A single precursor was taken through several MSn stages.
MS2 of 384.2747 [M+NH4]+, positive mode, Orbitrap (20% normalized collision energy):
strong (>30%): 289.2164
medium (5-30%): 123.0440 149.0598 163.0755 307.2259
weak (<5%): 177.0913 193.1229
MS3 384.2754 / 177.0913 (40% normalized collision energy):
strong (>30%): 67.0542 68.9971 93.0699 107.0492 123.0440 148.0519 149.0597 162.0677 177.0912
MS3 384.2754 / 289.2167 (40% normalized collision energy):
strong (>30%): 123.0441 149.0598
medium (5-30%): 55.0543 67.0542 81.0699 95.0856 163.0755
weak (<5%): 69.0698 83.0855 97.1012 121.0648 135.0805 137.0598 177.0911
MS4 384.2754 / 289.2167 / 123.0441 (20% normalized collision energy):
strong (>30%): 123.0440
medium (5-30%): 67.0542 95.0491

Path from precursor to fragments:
C21H38NO5+, minus C10H25NO3 gives C11H13O2+
C21H38NO5+, minus C2H9NO3 gives C19H29O2+, minus C12H22 gives C7H7O2+
FORMULA: C21H34O5
CLASS: Fatty Acyls / Fatty alcohols
SMILES: Oc1cc(O)cc(CC(CCCCCCCCCC(C)O)OC(C)=O)c1
